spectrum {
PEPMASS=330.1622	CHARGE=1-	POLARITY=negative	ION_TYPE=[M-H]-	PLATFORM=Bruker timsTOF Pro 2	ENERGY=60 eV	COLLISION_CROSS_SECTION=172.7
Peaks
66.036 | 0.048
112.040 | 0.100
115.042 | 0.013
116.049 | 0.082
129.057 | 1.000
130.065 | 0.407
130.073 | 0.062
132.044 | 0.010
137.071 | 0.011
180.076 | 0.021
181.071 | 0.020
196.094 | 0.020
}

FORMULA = C18H22FN3O2
SMILES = FC1CC(C(=O)N2CCOCC2)N(Cc2cccc3[nH]ccc23)C1
